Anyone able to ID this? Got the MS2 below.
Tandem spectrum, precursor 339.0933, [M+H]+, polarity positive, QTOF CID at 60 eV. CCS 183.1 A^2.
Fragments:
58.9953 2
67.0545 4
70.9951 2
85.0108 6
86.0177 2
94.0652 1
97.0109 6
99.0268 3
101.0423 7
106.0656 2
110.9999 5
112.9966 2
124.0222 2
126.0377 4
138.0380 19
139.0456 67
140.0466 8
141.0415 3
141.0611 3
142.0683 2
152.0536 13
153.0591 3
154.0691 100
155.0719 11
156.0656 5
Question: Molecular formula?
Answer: C16H19ClN2O2S
Question: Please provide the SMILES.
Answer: CCc1nc(CCNC(=O)COc2ccc(Cl)cc2)sc1C
